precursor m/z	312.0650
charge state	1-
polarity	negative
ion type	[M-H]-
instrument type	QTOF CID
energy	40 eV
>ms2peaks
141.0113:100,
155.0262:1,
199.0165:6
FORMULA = C14H16ClNO5
FRAGMENTS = 141.0113 C7H6ClO-
SMILES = O=C(O)C1COCCN1C(=O)COc1ccc(Cl)c(C)c1
